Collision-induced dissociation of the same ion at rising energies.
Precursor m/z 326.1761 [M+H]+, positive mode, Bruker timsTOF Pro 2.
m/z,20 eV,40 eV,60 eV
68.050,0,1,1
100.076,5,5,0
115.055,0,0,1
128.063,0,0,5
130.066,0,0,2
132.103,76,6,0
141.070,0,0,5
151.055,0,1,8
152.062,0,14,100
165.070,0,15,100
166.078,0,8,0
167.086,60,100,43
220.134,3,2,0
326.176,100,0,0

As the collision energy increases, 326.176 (C20H24NO3+) gives way to 165.070 (C13H9+) as the dominant ion.
FRAGMENTS: 167.086 C13H11+, 165.070 C13H9+, 132.103 C6H14NO2+
FORMULA: C20H23NO3
NAME: 1-[(3R,4S)-3,4-dimethoxypyrrolidin-1-yl]-2,2-diphenylethan-1-one
SMILES: COC1CN(C(=O)C(c2ccccc2)c2ccccc2)CC1OC
